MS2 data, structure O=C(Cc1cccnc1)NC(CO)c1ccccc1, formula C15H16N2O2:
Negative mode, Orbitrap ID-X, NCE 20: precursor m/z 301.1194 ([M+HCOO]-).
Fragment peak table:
TALL [> 30 %]: 44.998 / 225.103 [C14H13N2O-] / 255.113 [C15H15N2O2-]
SHORT [≤ 5 %]: 92.050 [C6H6N-]
